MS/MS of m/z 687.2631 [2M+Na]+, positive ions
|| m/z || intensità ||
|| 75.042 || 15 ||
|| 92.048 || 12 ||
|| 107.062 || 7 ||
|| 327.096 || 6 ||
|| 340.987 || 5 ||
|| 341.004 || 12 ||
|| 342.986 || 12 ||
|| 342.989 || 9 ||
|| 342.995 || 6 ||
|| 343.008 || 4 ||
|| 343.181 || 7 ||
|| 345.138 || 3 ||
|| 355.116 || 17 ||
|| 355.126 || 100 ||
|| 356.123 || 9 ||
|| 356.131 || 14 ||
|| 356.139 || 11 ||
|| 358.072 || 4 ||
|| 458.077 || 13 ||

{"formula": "C17H20N2O5", "precursor_ion": "C34H40N4NaO10+", "fragments": "355.126 C17H20N2NaO5+, 327.096 C15H16N2NaO5+, 92.048 C6H6N+, 75.042 C3H7O2+", "smiles": "CCOC(=O)C(C)NC(=O)c1ccc(CN2C(=O)CCC2=O)cc1", "instrument": "Bruker timsTOF Pro 2", "collision_energy": "60 eV", "ccs": "244.2"}
